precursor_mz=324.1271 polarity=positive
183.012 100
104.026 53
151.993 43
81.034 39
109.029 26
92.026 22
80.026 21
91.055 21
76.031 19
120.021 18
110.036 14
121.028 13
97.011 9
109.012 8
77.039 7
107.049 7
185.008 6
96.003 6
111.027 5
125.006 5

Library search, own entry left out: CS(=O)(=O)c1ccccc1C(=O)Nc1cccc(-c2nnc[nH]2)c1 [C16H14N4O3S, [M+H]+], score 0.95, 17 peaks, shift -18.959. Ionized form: [M+H]+. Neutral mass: 323.1191. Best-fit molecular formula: C16H21NO4S. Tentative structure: CS(=O)(=O)c1ccccc1C(=O)N1CCC2(CCCOC2)C1. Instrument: Bruker timsTOF Pro 2. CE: 60 eV. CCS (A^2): 169.5.
